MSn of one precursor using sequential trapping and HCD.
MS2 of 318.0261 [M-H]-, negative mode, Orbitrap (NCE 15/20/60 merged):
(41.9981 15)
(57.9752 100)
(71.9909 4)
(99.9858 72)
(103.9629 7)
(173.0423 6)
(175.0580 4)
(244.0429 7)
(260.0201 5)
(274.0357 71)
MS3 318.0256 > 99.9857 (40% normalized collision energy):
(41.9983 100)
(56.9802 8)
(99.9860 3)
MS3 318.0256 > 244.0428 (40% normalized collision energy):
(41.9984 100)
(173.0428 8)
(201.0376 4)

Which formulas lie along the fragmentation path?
C15H12NO3S2- -(C12H10O2S)-> C3H2NOS-
C15H12NO3S2- -(C2H2OS)-> C13H10NO2S-
formula: C15H13NO3S2
class: Amino acids, peptides, and analogues
smiles: CC(=Cc1ccccc1)C=C1SC(=S)N(CC(=O)O)C1=O
name: Epalrestate
